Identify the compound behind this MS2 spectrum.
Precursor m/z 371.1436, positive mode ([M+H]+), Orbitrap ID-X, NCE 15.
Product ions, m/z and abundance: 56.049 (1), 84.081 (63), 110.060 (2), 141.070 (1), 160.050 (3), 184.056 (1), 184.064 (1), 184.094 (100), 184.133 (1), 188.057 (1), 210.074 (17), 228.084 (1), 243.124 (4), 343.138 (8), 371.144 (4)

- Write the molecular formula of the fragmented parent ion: C15H18F3N6O2+
- Indicative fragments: 84.081 = tetrahydropyridinium (piperidine type)
- What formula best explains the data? C15H17F3N6O2
- Substructure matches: urea, benzene ring, piperidine, trifluoromethyl
- Output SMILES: O=C(Nc1ccc(-n2cnnn2)cc1)N1CCCC(OCC(F)(F)F)C1
- Common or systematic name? N-[4-(1H-1,2,3,4-tetrazol-1-yl)phenyl]-3-(2,2,2-trifluoroethoxy)piperidine-1-carboxamide
